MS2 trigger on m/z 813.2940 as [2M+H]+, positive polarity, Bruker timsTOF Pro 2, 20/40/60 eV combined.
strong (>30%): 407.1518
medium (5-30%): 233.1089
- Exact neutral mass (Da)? 406.1441
- What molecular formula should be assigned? C22H19FN4O3
- Key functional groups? amide, lactam, benzene ring, pyrazole, aryl fluoride
- SMILES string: c1cccc(-n2cc(C3OCCC3C(=O)Nc3ccc4c(c3)CC(=O)N4)cn2)c1F
- Name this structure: (2S,3S)-2-[1-(2-fluorophenyl)-1H-pyrazol-4-yl]-N-(2-oxo-2,3-dihydro-1H-indol-5-yl)oxolane-3-carboxamide
